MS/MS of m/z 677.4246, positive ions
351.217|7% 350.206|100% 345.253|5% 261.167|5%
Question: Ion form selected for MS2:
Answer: [2M+Na]+
Question: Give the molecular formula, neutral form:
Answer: C17H25N7
Question: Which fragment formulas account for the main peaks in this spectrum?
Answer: 350.206 C17H25N7Na+
Question: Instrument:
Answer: Bruker timsTOF Pro 2
Question: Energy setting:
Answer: 40 eV
Question: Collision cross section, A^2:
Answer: 252.3
